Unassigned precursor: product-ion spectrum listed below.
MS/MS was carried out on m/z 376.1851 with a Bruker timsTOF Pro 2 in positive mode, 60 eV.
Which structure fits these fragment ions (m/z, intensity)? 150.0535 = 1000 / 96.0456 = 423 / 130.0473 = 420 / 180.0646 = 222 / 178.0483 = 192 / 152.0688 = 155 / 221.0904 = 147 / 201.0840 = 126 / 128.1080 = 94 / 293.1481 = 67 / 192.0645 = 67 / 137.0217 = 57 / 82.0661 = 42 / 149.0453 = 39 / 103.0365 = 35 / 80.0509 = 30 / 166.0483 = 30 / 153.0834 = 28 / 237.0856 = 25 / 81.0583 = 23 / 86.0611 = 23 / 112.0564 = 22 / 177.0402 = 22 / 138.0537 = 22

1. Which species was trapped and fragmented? [M+H]+
2. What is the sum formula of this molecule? C17H24F3N3O3
3. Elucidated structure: Cc1cnc(CN2CC(C(=O)N3CCOCC3(C)C)C(C(F)(F)F)C2)o1
